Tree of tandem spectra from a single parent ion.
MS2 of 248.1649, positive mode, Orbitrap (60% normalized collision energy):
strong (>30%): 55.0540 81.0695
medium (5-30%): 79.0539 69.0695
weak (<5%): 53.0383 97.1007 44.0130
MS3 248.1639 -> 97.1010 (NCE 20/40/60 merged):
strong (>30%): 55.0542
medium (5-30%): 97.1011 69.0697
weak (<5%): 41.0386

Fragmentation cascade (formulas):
C15H22NO2+ -(C8H9NO2)-> C7H13+
Q: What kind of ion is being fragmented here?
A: [M+H-H2O]+
Q: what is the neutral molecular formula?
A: C15H23NO3
Q: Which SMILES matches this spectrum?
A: CC1CCC(NC(=O)C2CC=CCC2C(=O)O)CC1
